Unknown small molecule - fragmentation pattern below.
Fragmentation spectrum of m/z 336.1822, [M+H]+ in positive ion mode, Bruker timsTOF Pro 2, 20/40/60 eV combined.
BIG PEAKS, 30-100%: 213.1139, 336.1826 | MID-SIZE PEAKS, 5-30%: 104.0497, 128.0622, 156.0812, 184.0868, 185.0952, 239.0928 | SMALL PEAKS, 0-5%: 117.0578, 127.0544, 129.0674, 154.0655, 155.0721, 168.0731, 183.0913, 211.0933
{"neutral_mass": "335.1746", "precursor_ion": "C19H22N5O+", "fragments": "239.0928 C13H11N4O+; 213.1139 C12H13N4+; 184.0868 C11H10N3+; 104.0497 C7H6N+", "formula": "C19H21N5O", "rdbe": "12", "groups": "urea, pyridine", "smiles": "O=C(NC1CC=CCC1)N1CCc2nnc(-c3ccncc3)cc2C1", "name": "N-(cyclohex-3-en-1-yl)-3-(pyridin-4-yl)-5H,6H,7H,8H-pyrido[4,3-c]pyridazine-6-carboxamide"}
